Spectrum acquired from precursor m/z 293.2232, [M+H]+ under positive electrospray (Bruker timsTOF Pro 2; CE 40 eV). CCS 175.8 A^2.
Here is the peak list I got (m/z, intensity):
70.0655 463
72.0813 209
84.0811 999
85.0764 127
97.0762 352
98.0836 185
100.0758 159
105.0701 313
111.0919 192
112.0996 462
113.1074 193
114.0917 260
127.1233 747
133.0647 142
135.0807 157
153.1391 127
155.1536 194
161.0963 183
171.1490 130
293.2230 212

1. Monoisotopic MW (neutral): 292.2151
2. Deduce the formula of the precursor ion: C17H29N2O2+
3. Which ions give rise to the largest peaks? 127.1233 C7H15N2+; 84.0811 C5H10N+; 70.0655 C4H8N+
4. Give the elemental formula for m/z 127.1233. C7H15N2+
5. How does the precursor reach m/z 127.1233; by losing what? C10H14O2
6. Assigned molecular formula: C17H28N2O2
7. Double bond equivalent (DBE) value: 5
8. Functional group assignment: alcohol; tertiary amine; benzene ring; piperazine
9. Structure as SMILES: CCc1ccc(OCC(O)CN2CCN(CC)CC2)cc1
